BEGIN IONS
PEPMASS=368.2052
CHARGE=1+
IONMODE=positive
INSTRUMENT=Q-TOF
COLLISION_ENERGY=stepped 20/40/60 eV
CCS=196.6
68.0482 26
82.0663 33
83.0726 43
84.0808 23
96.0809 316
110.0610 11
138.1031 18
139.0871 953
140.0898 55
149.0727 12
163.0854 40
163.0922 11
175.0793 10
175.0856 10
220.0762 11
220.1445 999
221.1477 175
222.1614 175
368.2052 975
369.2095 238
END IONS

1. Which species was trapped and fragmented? [M+Na]+
2. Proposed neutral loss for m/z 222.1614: C6H7N2NaO
3. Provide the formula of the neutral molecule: C18H27N5O2
4. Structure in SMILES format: CC(C)(C)c1nc(CN2CCCCC2c2nnc(C3CCC3)o2)no1
